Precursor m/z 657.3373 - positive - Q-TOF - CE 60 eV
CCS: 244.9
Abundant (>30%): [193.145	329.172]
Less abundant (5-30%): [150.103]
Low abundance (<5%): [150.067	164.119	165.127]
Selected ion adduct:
[2M+H]+
Formula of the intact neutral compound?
C16H20N6O2
Fragmentation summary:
329.172 C16H21N6O2+, 193.145 C10H17N4+, 164.119 C9H14N3+, 150.103 C8H12N3+
Top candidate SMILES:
C1Cc2nnc(CC)n2CC1CNCc1nc(-c2ccco2)no1
